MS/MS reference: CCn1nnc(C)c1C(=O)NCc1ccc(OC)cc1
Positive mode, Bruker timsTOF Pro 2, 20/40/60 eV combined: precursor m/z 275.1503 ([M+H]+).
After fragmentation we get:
BEGIN PEAKS
77.0395 8;
78.0470 7;
84.0563 2;
91.0550 8;
106.0419 2;
110.0356 2;
121.0653 100;
139.0623 3;
167.0934 2;
275.1508 73
END PEAKS
CCS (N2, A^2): 168.3
